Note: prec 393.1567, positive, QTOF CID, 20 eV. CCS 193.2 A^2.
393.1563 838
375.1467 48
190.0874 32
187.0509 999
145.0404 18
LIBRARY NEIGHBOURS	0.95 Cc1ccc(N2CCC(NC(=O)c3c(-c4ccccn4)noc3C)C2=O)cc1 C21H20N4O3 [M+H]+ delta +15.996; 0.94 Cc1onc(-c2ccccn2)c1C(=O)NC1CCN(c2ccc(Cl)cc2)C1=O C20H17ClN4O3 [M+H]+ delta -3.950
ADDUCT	[M+H]+
FORMULA	C21H20N4O4
FRAGMENTS	375.1467 C21H19N4O3+, 190.0874 C11H12NO2+, 187.0509 C10H7N2O2+
RDBE	14
GROUPS	amide; lactam; methoxy; benzene ring; pyridine
SMILES	COc1ccccc1N1CCC(NC(=O)c2c(-c3ccccn3)noc2C)C1=O
NAME	N-[1-(2-methoxyphenyl)-2-oxopyrrolidin-3-yl]-5-methyl-3-(pyridin-2-yl)-1,2-oxazole-4-carboxamide
